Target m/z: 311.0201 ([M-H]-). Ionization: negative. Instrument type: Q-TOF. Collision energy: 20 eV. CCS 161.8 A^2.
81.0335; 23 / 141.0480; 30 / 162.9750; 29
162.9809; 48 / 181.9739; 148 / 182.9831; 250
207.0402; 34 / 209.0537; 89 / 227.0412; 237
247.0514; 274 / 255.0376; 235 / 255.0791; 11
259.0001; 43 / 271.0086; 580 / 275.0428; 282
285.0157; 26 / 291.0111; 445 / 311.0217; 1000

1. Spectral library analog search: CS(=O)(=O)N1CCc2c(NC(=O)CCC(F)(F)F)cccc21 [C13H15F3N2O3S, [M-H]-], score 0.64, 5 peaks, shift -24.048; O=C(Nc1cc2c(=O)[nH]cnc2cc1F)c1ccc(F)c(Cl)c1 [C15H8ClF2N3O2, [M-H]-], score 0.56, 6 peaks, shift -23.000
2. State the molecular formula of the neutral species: C14H8ClF3N2O
3. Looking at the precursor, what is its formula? C14H7ClF3N2O-
4. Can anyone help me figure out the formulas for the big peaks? 291.0111 C14H6ClF2N2O-; 275.0428 C14H6F3N2O-; 271.0086 C14H5ClFN2O-
5. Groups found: nitrile; benzene ring; pyridine; trifluoromethyl; aryl chloride
6. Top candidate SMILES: N#Cc1ccc(Cn2cc(C(F)(F)F)cc(Cl)c2=O)cc1
